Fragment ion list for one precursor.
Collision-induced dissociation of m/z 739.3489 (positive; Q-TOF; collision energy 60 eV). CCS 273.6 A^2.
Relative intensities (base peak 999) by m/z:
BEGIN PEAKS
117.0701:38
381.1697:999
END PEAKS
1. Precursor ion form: [2M+Na]+
2. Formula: C22H22N4O
3. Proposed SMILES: C=Cc1ccc(Cn2c(=O)n3nc(CCCC)nc3c3ccccc32)cc1
4. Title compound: 2-butyl-6-[(4-ethenylphenyl)methyl]-5H,6H-[1,2,4]triazolo[1,5-c]quinazolin-5-one
